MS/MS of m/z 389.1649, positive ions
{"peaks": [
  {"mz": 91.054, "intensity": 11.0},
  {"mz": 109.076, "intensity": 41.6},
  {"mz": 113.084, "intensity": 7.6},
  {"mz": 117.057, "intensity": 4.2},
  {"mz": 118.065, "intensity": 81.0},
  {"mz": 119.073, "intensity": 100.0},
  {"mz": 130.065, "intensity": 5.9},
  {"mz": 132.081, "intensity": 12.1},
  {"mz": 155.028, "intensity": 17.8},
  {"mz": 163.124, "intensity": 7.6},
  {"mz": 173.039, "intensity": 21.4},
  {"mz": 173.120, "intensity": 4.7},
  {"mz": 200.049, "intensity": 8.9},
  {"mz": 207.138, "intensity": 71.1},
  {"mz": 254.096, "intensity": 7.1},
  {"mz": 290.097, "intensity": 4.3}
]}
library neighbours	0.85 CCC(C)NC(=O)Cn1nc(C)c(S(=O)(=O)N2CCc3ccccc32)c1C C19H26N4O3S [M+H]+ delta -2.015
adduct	[M+H]+
neutral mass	388.1569
candidate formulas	C19H24N4O3S (+1.8 ppm), C16H31ClF2N2S2 (-2.3 ppm), C16H25F5N2OS (-8.1 ppm), C16H25ClF4N2O2 (+9.2 ppm); 112 CHNOPSFCl formulas within 10 ppm
formula	C19H24N4O3S
precursor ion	C19H25N4O3S+
smiles	n1c(C)c(S(=O)(=O)N2CCc3ccccc32)c(C)n1CC(=O)NCC1CC1
instrument	Bruker timsTOF Pro 2
collision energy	40 eV
ccs	196.3
